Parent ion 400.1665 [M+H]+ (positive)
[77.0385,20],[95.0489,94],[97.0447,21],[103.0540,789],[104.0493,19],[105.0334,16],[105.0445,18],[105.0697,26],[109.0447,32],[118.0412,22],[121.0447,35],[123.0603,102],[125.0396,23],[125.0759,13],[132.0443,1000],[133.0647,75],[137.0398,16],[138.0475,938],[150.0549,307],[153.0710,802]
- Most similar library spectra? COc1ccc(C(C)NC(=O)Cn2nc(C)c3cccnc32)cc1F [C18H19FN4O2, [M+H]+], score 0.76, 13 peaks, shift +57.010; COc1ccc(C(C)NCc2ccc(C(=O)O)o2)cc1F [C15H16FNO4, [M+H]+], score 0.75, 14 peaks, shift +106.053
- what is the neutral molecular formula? C21H22FN3O4
- Annotated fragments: 153.0710 C9H10FO+, 138.0475 C8H7FO+, 132.0443 C8H6NO+
- What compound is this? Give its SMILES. CCn1c(=O)c2ccccc2n(CC(=O)NC(C)c2cc(F)ccc2OC)c1=O
- Instrument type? Orbitrap ID-X
- CE: NCE 60%
